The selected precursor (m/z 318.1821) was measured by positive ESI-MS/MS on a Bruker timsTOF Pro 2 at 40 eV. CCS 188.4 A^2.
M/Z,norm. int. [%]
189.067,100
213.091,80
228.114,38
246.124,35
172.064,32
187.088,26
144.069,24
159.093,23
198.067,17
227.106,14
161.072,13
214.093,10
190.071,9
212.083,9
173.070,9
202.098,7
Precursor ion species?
[M+H]+
Monoisotopic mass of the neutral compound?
317.1739
So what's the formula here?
C17H23N3O3
Which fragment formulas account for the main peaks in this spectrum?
246.124 C13H16N3O2+; 228.114 C13H14N3O+; 189.067 C10H9N2O2+; 187.088 C11H11N2O+; 172.064 C10H8N2O+
The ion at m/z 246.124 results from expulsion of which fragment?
C4H8O
Structural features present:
amide; alcohol; benzene ring; imidazole
Propose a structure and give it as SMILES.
CCOC1CC(N(C)C(=O)c2ccc3c(c2)nc(CO)n3C)C1
